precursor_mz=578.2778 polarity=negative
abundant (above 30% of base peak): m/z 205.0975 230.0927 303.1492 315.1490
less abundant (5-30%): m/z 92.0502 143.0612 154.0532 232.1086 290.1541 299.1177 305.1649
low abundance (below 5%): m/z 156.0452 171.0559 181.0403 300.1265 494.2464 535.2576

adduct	[M-H]-
neutral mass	579.2846
candidate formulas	C29H46ClF3NO3P (-0.9 ppm), C34H37N5O4 (+0.9 ppm), C32H42N3O5P (-2.0 ppm), C28H45Cl2F6N (+3.0 ppm), C28H48Cl2FN3O2S (+3.9 ppm); 164 CHNOPSFCl formulas within 5 ppm
formula	C34H37N5O4
fragments	230.0927 C12H12N3O2-, 205.0975 C11H13N2O2-, 154.0532 C10H6N2-
rdbe	19
smiles	Cc1c(NC(=O)c2ccc(C(C)(C)C)cc2)cccc1-c1cn(C)c(=O)c(Nc2ccc(C(=O)N3CCOCC3)cc2)n1
instrument	Orbitrap ID-X
collision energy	60% (normalized)
